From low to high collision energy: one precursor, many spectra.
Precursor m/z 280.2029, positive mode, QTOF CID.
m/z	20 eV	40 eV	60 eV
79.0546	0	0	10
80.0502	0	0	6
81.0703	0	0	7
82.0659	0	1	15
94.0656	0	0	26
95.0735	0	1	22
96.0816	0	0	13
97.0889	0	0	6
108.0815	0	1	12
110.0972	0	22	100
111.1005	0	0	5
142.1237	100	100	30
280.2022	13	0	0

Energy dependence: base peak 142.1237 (C8H16NO+) at low CE -> 110.0972 (C7H12N+) at high CE.
What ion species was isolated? [M+H]+
So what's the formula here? C15H25N3O2
Putative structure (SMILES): COCC1CCCN(Cc2nc(C3CCCC3)no2)C1
Library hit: 1-[(3-cyclopentyl-1,2,4-oxadiazol-5-yl)methyl]-3-(methoxymethyl)piperidine
